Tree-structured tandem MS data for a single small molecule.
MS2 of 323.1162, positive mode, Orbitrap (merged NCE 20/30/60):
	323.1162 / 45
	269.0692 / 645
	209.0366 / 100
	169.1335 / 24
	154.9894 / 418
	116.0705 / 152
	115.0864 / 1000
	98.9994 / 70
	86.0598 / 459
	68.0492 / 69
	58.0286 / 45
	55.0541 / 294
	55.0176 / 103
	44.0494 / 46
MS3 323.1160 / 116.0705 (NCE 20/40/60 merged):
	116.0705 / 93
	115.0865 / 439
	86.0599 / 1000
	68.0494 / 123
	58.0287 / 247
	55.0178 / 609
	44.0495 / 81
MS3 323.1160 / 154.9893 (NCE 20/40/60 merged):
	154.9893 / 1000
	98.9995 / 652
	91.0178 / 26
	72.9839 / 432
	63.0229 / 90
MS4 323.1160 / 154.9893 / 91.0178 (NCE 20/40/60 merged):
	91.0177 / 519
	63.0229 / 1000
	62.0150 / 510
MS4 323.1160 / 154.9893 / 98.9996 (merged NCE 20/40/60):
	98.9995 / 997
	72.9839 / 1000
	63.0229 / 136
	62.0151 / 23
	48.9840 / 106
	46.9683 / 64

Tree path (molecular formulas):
C16H20ClN2O3+, minus C9H16N2O gives C7H4ClO2+, minus CHClO gives C6H3O+
C16H20ClN2O3+, minus C9H16N2O gives C7H4ClO2+, minus C2O2 gives C5H4Cl+
- Adduct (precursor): [M+H]+
- What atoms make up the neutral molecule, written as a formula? C16H19ClN2O3
- Structure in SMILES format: CNC(=O)C1CN(C(=O)c2c(Cl)cccc2OCC2CC2)C1
